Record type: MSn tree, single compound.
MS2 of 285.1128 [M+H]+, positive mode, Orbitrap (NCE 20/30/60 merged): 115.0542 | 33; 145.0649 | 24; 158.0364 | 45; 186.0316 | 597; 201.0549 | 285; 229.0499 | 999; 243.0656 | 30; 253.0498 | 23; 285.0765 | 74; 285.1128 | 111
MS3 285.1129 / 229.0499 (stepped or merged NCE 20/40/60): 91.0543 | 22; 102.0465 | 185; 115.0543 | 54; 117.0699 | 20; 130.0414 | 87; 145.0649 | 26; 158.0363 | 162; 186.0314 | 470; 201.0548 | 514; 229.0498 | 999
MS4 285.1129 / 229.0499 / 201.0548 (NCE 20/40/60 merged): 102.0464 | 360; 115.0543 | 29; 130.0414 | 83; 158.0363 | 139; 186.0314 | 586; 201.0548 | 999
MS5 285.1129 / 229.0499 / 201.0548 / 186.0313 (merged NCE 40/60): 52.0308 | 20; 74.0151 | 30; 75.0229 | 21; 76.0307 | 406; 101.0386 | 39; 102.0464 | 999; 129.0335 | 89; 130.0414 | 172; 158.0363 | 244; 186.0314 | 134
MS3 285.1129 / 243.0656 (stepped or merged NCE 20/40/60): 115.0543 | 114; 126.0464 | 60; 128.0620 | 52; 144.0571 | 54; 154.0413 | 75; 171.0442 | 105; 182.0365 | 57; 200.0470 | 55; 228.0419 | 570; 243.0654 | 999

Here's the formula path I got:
C17H17O4+, minus C4H8 gives C13H9O4+, minus CO gives C12H9O3+, minus CH3 gives C11H6O3+
C17H17O4+, minus C3H6 gives C14H11O4+
Formula	C17H16O4
Class	Coumarins and derivatives / Furanocoumarins
Smiles	COc1c2ccoc2c(CC=C(C)C)c2oc(=O)ccc12
Name	Swietenocoumarin B
